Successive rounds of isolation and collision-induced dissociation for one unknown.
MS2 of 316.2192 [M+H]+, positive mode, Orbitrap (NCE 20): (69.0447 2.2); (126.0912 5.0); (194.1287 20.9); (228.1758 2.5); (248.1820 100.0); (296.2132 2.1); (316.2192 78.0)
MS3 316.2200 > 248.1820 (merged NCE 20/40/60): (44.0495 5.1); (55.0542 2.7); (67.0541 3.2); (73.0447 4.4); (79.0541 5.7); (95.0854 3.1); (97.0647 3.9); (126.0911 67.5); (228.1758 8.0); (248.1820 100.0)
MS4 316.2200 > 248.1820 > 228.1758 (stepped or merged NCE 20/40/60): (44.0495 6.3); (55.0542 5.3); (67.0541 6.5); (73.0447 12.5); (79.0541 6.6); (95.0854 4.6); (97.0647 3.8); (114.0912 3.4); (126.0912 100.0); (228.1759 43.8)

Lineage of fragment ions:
C16H28F2N3O+ -(C3H4N2)-> C13H24F2NO+ -(FH)-> C13H23FNO+
What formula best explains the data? C16H27F2N3O. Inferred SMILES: CCC(F)(F)C(C)(C)CNC1CC(Cn2ccnc2)CC1O.
